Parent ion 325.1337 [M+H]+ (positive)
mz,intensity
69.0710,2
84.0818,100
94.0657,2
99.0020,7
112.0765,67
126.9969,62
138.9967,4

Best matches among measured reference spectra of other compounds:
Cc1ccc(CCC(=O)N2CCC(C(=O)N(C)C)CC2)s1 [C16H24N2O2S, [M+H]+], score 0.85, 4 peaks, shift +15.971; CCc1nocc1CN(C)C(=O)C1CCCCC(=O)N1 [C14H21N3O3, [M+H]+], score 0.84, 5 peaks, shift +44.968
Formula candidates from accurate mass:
C14H20N4O3S (+2.5 ppm), C19H17FN2O2 (-3.0 ppm), C15H21N2O4P (+7.8 ppm), C17H22FO3P (-8.1 ppm), C11H16N8O4 (-9.3 ppm); 49 CHNOPSFCl formulas within 10 ppm
What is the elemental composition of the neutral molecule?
C14H20N4O3S
Annotated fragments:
138.9967 C5H3N2OS+, 126.9969 C4H3N2OS+, 112.0765 C6H10NO+, 99.0020 C3H3N2S+, 84.0818 C5H10N+
What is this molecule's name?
1-butanoyl-N-(4-carbamoyl-1,3-thiazol-2-yl)piperidine-3-carboxamide
Proposed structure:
CCCC(=O)N1CCCC(C(=O)Nc2nc(C(N)=O)cs2)C1
Instrument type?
Bruker timsTOF Pro 2
Energy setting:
60 eV
CCS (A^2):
172.6
